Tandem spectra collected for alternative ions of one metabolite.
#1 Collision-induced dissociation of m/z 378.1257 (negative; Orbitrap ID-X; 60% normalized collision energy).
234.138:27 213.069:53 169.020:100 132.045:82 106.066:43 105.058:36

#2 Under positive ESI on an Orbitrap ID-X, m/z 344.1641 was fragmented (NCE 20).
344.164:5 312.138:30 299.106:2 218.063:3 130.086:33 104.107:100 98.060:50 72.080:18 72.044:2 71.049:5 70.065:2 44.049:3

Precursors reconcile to 343.1563 from 378.1257 as [M+Cl]-; 343.1568 from 344.1641 as [M+H]+.
Question: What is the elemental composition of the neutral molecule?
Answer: C15H25N3O4S
Question: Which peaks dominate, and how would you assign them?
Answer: from the [M+H]+ precursor, 312.138 C14H22N3O3S+; 130.086 C6H12NO2+; 104.107 C5H14NO+; 98.060 C5H8NO+; 72.080 C4H10N+
Question: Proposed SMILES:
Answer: COCCCN(C)C(=O)Nc1ccc(S(=O)(=O)N(C)C)c(C)c1
